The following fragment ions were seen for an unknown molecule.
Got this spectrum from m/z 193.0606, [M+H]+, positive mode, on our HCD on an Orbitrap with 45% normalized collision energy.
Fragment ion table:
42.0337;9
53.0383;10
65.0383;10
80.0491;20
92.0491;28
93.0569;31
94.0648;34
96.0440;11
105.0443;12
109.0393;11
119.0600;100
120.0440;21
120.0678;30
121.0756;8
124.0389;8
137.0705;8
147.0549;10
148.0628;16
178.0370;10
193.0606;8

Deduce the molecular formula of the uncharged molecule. C9H8N2O3
Deduced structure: Cn1cc(-c2ccc(C(=O)O)o2)cn1
